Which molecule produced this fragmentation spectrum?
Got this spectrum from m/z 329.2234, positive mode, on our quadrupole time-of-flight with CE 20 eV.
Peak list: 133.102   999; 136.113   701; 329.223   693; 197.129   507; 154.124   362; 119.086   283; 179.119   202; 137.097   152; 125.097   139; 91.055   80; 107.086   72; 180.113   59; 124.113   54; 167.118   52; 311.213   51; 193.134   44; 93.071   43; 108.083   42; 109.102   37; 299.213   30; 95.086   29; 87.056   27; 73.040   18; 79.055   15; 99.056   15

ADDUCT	[M+H]+
FORMULA	C20H28N2O2
SMILES	Cc1cccc(C(C)NC(=O)NCC23CC2COC32CCC2)c1C
